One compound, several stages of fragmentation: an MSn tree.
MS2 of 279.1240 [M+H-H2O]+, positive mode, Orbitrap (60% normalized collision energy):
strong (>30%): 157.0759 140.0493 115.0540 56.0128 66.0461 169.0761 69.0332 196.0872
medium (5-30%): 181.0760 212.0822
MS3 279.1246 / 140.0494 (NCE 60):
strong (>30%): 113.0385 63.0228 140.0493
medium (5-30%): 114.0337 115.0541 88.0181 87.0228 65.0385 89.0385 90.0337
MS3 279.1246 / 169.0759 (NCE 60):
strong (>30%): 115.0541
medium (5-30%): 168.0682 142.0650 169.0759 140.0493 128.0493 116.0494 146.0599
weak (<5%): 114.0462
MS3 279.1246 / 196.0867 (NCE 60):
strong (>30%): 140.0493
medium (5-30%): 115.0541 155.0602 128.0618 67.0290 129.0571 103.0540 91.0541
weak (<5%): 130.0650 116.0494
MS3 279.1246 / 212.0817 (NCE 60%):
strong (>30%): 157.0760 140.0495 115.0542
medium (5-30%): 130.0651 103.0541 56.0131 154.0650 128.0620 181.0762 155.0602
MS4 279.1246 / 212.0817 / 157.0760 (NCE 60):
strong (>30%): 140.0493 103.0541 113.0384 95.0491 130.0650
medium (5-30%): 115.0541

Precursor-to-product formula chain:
C16H15N4O+, minus C6H9N3O gives C10H6N+
C16H15N4O+, minus C5H6N2O gives C11H9N2+
Formula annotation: C16H16N4O2. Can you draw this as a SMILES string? OC(c1ccccc1)c1cnn(Cc2noc(C3CC3)n2)c1.
